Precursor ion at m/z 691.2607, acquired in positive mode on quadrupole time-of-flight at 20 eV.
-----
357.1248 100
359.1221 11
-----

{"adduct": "[2M+Na]+", "formula": "C17H22N2O3S"}
